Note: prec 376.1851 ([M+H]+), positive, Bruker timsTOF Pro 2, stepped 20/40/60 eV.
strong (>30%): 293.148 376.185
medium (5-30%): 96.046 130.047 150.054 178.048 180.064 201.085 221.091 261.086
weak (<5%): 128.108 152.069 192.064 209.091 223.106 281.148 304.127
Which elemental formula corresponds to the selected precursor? C17H25F3N3O3+
Identify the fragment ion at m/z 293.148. C13H20F3N2O2+
Empirical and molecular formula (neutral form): C17H24F3N3O3
Best-matching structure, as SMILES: Cc1cnc(CN2CC(C(=O)N3CCOCC3(C)C)C(C(F)(F)F)C2)o1
